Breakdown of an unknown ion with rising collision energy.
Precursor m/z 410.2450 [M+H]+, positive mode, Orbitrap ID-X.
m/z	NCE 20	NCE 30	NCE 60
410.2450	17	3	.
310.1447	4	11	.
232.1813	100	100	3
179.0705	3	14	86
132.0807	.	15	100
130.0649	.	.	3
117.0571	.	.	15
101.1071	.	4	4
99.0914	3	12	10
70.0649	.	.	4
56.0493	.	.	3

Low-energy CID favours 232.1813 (C14H22N3+), whereas high-energy CID favours 132.0807 (C9H10N+).
{"fragments": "310.1447 C19H20NO3+, 232.1813 C14H22N3+, 179.0705 C10H11O3+, 132.0807 C9H10N+, 117.0571 C8H7N+, 99.0914 C5H11N2+", "formula": "C24H31N3O3", "class": "Benzoic acids and derivatives", "name": "Onalespib", "smiles": "CC(C)c1cc(C(=O)N2Cc3ccc(CN4CCN(C)CC4)cc3C2)c(O)cc1O"}
